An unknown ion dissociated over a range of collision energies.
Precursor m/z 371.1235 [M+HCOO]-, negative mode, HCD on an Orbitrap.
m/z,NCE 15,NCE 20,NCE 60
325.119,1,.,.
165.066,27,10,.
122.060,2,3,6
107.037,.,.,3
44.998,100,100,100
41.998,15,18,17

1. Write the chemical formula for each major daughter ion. 41.998 CNO-
2. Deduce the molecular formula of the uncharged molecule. C18H18N2O4
3. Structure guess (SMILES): COc1cccc(NC(=O)NCC(c2ccco2)c2ccco2)c1
